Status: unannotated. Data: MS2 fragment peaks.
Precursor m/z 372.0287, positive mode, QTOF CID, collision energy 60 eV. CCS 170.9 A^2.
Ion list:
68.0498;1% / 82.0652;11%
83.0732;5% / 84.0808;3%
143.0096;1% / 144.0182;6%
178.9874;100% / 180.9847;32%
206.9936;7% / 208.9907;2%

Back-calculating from [M+H]+, 372.0287 - 1.0073 yields a neutral mass of 371.0214 Da.
Within 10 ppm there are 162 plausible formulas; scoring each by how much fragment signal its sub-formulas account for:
C16H9N3O6S +0.6 ppm, 100%
C11H12F2NO9P -0.9 ppm, 100%
C8H10F5N3O6S +1.0 ppm, 100%
C13H13ClF3NO4S +2.2 ppm, 100%
In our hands C13H13ClF3NO4S and C16H9N3O6S covered the product ions equally; we went with C13H13ClF3NO4S (+2.2 ppm, RDBE 6).
Given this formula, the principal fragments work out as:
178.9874 C7H3ClF3+, loss of C6H11NO4S
144.0182 C7H3F3+, loss of C6H11ClNO4S
84.0808 C5H10N+, loss of C8H4ClF3O4S; tetrahydropyridinium (piperidine type)
83.0732 C5H9N+, loss of C8H5ClF3O4S
82.0652 C5H8N+, loss of C8H6ClF3O4S
Spectrum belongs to 1-[2-chloro-5-(trifluoromethyl)benzenesulfonyl]piperidine-4-carboxylic acid (C13H13ClF3NO4S); structure given as O=C(O)C1CCN(S(=O)(=O)c2cc(C(F)(F)F)ccc2Cl)CC1.
